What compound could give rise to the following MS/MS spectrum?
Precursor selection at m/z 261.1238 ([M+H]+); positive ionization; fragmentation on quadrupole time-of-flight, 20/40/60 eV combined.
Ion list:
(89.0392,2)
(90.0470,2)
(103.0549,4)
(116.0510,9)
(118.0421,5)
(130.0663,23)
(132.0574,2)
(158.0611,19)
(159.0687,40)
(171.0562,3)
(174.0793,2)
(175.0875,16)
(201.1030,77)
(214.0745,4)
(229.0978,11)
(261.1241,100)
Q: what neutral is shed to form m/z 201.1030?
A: C2H4O2
Q: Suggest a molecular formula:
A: C14H16N2O3
Q: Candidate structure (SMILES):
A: COC(C)C(=O)Nc1cccc2c(=O)n(C)ccc12
